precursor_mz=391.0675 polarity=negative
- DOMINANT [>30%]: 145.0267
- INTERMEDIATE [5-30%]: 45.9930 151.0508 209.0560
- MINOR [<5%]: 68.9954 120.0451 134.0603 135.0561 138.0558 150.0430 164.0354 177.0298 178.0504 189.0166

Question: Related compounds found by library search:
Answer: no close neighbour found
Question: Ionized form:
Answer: [M+Cl]-
Question: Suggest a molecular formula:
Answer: C16H15F3N2O4
Question: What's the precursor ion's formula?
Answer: C16H15ClF3N2O4-
Question: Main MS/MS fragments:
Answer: 209.0560 C9H9N2O4-; 151.0508 C7H7N2O2-; 150.0430 C7H6N2O2-; 145.0267 C7H4F3-; 45.9930 NO2-
Question: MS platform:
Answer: Orbitrap ID-X
Question: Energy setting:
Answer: NCE 60
